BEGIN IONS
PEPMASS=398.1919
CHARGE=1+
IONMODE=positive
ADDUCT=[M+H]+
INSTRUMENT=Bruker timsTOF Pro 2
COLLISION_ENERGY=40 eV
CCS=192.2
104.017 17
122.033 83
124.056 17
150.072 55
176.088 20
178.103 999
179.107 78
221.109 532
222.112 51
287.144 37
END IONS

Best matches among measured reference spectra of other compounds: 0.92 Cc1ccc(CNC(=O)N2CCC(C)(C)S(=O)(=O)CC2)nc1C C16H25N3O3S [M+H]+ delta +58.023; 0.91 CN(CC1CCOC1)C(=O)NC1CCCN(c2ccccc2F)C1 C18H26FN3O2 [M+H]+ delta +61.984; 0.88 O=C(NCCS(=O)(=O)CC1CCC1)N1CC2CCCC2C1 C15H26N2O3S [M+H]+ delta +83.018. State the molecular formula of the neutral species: C19H28FN3O3S. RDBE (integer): 7. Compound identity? N-[1-(2-fluorophenyl)piperidin-3-yl]-7,7-dimethyl-1,1-dioxo-1lambda6,4-thiazepane-4-carboxamide. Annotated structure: CC1(C)CCN(C(=O)NC2CCCN(c3ccccc3F)C2)CCS1(=O)=O.
